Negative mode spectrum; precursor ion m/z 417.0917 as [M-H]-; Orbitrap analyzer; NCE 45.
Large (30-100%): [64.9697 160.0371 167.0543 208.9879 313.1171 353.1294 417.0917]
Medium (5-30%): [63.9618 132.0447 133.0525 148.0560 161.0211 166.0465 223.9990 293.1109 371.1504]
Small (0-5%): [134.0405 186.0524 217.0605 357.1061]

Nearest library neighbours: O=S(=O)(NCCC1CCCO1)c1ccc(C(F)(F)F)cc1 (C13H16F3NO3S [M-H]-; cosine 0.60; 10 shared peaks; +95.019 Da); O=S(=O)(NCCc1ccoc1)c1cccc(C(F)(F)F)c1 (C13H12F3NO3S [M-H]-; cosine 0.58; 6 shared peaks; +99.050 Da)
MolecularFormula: C18H21F3N2O2S2
What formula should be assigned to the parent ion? C18H20F3N2O2S2-
What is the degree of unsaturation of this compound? 8
Can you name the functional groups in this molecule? tertiary amine, sulfonamide, benzene ring, piperidine, thiophene, trifluoromethyl
Structure, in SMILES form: O=S(=O)(NCCN1CCC(c2cccs2)CC1)c1ccc(C(F)(F)F)cc1
